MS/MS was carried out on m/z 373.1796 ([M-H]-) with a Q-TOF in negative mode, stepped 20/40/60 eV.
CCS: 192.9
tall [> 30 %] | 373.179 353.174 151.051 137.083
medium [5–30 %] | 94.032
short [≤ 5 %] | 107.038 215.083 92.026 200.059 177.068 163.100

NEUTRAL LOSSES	FH (hydrogen fluoride) to 353.174
FORMULA	C18H23FN6O2
SMILES	CN(CC1CC(F)CN1c1ccnc(N(C)C)n1)C(=O)c1ncccc1O
